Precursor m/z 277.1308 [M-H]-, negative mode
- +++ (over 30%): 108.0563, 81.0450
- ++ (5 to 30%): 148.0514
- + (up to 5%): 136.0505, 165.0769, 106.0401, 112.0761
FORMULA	C13H18N4O3
FRAGMENTS	148.0514 C7H6N3O-; 108.0563 C5H6N3-; 81.0450 C4H5N2-
SMILES	Cc1ncc(NC(=O)CN2CCCCC(O)C2=O)cn1
INSTRUMENT	Bruker timsTOF Pro 2
COLLISION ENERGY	60 eV
CCS	187.8
